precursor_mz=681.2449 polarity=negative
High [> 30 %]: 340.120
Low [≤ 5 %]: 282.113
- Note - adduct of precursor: [2M-H]-
- Top-ranked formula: C19H19NO5
- Annotated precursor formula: C38H37N2O10-
- What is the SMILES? O=C(O)COc1ccc(CCNC(=O)C2Cc3ccccc3O2)cc1
- MS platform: Bruker timsTOF Pro 2
- Which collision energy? 20 eV
- Collision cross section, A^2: 244.6
